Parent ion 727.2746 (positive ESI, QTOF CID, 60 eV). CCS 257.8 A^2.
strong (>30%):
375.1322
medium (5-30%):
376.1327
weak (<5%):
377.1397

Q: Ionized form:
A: [2M+Na]+
Q: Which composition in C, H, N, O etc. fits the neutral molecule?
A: C20H20N2O4
Q: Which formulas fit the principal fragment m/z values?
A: 375.1322 C20H20N2NaO4+
